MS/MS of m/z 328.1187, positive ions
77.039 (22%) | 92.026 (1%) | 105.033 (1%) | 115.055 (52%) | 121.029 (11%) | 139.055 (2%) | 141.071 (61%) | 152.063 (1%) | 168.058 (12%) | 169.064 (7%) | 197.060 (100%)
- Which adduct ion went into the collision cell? [M+H]+
- Elemental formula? C18H17NO5
- Lost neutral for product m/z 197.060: C5H9NO3
- Sum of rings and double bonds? 11
- What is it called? 4-(2-phenoxybenzoyl)morpholine-2-carboxylic acid
- SMILES: c1ccc(C(=O)N2CCOC(C(=O)O)C2)c(Oc2ccccc2)c1
- Which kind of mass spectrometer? Bruker timsTOF Pro 2
- Collision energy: 60 eV
- CCS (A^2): 173.2
